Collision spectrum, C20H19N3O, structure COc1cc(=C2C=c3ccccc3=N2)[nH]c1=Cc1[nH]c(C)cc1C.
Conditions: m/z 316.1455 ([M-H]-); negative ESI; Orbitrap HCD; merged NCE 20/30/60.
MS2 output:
peak, m/z, Rel. Int.
1, 301.1208, 100
2, 316.1443, 84
3, 300.1131, 15
4, 286.0979, 9
5, 284.1183, 9
6, 269.0949, 9
7, 140.0503, 9
